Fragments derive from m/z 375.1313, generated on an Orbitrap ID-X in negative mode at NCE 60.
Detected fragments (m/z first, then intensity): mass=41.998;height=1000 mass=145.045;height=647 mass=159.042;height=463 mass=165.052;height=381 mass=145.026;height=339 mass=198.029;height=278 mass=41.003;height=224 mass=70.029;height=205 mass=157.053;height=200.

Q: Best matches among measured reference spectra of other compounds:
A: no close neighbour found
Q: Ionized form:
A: [M-H]-
Q: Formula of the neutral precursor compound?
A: C20H19F3N2O2
Q: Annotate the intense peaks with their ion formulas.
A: 165.052 C10H7F2-; 159.042 C8H6F3-; 157.053 C10H7NO-; 145.045 C10H6F-; 145.026 C7H4F3-; 70.029 C3H4NO-; 41.998 CNO-; 41.003 C2HO-
Q: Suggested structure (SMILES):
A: CNC(=O)C(NC(=O)C1CC1c1ccc(C(F)(F)F)cc1)c1ccccc1
